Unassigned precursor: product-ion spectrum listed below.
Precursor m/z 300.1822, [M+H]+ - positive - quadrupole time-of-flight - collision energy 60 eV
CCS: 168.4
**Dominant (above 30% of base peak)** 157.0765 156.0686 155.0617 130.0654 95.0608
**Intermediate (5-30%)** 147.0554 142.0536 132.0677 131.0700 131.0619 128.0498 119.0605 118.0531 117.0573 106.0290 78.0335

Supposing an [M+H]+ ion, M works out to 300.1822 - 1.0073 = 299.1749 Da.
Mass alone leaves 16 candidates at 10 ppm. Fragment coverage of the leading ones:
C16H21N5O +1.0 ppm, 98%
C13H22FN5O2 -2.8 ppm, 62%
C8H25N7O3S +3.2 ppm, 45%
C14H26N3O2P -4.5 ppm, 62%
C15H26ClN3O -5.1 ppm, 32%
Scoring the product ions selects C16H21N5O (mass error +1.0 ppm, RDBE 9).
Interpretation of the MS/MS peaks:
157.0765 C10H9N2+, loss of C6H13N3O
156.0686 C10H8N2+, loss of C6H14N3O
155.0617 C10H7N2+, loss of C6H15N3O
131.0619 C8H7N2+, loss of C8H15N3O
130.0654 C9H8N+, loss of C7H14N4O
128.0498 C9H6N+, loss of C7H16N4O
106.0290 C6H4NO+, loss of C10H18N4
95.0608 C5H7N2+, loss of C11H15N3O
78.0335 C5H4N+, loss of C11H18N4O
Annotation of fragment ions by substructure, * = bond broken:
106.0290 *C(=O)c1cccnc1*
95.0608 *Cc1cnn(C)c1
78.0335 *c1cccnc1*
Taken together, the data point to N-methyl-N-[(1-methyl-1H-pyrazol-4-yl)methyl]-2-(pyrrolidin-1-yl)pyridine-3-carboxamide (C16H21N5O; n1cccc(C(=O)N(C)Cc2cnn(C)c2)c1N1CCCC1).
